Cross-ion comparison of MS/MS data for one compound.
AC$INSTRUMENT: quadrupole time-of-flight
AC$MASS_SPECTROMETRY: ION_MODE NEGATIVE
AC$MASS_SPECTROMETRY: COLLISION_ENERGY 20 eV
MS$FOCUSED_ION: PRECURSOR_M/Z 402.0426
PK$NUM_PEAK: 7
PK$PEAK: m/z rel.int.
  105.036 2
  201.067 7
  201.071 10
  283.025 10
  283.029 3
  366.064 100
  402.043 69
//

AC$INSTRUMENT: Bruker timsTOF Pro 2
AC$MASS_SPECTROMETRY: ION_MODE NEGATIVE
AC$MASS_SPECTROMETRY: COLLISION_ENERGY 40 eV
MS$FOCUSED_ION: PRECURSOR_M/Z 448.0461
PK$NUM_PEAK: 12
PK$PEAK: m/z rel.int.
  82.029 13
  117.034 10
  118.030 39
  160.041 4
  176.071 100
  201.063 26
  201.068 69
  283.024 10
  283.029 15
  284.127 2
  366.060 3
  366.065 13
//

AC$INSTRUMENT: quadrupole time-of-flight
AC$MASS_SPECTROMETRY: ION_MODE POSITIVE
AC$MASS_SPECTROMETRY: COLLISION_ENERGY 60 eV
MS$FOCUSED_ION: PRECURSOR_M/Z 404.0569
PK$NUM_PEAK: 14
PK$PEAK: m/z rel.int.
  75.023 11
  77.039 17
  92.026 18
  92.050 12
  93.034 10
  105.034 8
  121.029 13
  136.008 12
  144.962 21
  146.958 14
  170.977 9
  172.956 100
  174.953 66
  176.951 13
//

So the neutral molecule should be 403.0499 from 402.0426 as [M-H]-, 403.0479 from 448.0461 as [M+HCOO]-, 403.0496 from 404.0569 as [M+H]+.
- Which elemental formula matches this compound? C19H15Cl2N3O3
- Annotate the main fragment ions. from the [M+HCOO]- precursor, 366.065 C19H13ClN3O3-, 176.071 C10H10NO2-, 118.030 C7H4NO-, 117.034 C8H5O-, 82.029 C4H4NO-
- In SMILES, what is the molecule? c1(COc2cccc(C(=O)NC3CC3)c2)nnc(-c2ccc(Cl)cc2Cl)o1
